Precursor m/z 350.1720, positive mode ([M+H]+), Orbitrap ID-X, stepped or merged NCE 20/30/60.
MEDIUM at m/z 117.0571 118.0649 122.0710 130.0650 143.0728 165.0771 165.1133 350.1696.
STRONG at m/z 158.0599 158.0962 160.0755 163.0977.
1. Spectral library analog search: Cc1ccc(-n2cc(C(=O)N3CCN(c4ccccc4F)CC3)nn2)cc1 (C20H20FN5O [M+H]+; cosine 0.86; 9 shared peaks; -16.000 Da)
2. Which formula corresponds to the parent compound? C18H19N7O
3. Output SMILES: Cc1ccc(-n2cc(C(=O)N3CCN(c4ncccn4)CC3)nn2)cc1
